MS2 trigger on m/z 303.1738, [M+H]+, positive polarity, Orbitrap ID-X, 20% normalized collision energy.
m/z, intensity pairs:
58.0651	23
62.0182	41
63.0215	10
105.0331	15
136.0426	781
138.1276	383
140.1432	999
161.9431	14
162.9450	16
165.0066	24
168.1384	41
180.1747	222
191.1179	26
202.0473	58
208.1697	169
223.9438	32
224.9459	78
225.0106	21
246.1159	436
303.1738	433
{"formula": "C14H26N2O3S", "smiles": "CC(C)(NS(C)(=O)=O)C(=O)N1CCC2(CCCC2)CC1", "name": "N-(1-{8-azaspiro[4.5]decan-8-yl}-2-methyl-1-oxopropan-2-yl)methanesulfonamide"}
